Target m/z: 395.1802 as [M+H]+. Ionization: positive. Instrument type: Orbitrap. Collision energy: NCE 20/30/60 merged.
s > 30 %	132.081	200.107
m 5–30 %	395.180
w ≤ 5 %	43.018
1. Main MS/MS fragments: 200.107 C13H14NO+, 132.081 C9H10N+
2. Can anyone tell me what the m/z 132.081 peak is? C9H10N+
3. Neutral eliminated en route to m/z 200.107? C10H13NOS
4. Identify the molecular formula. C23H26N2O2S
5. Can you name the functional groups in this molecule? amide, thioether, benzene ring
6. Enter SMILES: CCc1ccc(-c2nc(CSCC(=O)NCCc3ccccc3)c(C)o2)cc1
7. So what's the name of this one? iCRT3
